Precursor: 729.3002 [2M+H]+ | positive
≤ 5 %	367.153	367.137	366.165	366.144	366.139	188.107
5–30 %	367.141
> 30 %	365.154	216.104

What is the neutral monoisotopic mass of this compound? 364.1457. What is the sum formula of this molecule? C18H24N2O4S. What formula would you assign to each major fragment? 216.104 C10H18NO2S+. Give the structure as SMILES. CN(C(=O)C1CCCN1C(=O)Cc1ccccc1)C1CCS(=O)(=O)C1. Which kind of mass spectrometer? Bruker timsTOF Pro 2. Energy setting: 20 eV.
